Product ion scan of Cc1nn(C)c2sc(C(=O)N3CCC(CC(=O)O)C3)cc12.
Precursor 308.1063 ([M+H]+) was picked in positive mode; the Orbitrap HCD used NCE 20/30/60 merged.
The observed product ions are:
weak (up to 5%): [67.0542; 68.0494; 112.0756; 151.0325]
medium (5 to 30%): [66.0338; 71.0491; 110.0060; 308.1065]
strong (over 30%): [179.0274]
